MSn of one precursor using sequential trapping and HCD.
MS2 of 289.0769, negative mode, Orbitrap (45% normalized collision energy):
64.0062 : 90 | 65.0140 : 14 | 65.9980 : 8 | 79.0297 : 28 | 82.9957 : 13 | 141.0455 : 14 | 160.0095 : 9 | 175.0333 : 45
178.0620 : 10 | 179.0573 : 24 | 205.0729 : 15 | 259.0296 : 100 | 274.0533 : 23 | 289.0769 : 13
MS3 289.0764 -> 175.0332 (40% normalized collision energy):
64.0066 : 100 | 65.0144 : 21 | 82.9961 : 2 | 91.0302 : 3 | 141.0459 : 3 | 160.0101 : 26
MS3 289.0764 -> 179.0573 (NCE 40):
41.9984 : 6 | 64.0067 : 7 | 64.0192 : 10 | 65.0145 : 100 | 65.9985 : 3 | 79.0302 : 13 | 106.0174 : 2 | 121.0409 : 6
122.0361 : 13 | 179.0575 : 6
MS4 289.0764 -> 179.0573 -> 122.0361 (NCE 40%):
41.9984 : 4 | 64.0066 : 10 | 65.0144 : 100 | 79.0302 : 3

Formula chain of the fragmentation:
C13H13N4O2S- -(C6H6S)-> C7H7N4O2- -(C2H3NO)-> C5H4N3O-
- What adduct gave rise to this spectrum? [M-H]-
- From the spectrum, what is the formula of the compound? C13H14N4O2S
- Structural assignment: CC(Nc1c(C#N)c(=O)n(C)c(=O)n1C)c1ccsc1
